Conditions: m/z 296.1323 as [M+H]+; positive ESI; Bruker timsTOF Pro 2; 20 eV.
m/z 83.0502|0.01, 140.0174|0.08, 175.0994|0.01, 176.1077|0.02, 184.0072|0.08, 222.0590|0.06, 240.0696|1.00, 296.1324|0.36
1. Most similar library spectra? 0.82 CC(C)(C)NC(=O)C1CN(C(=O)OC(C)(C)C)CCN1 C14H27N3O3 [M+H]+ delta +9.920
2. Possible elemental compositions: C15H19ClFN3 (-0.4 ppm), C15H21NO3S (+2.7 ppm), C11H21NO8 (-5.7 ppm), C14H24Cl2FN (-6.6 ppm); 20 CHNOPSFCl formulas within 10 ppm
3. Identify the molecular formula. C15H21NO3S
4. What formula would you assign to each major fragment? 240.0696 C11H14NO3S+; 222.0590 C11H12NO2S+; 184.0072 C7H6NO3S+; 140.0174 C6H6NOS+
5. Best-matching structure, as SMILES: CC1CC1C(=O)Nc1ccc(S(=O)(=O)C(C)(C)C)cc1
